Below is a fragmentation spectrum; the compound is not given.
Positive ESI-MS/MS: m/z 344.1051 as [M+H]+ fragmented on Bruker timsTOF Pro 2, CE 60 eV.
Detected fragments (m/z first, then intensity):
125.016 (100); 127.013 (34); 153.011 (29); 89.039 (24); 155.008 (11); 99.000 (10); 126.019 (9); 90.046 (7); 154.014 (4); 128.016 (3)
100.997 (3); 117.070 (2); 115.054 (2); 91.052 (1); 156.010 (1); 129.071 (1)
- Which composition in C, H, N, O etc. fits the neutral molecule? C19H18ClNO3
- Putative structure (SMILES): Cc1ccc(C(=O)N2CCC(C(=O)O)(c3ccccc3)C2)cc1Cl
- Proposed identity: 1-(3-chloro-4-methylbenzoyl)-3-phenylpyrrolidine-3-carboxylic acid
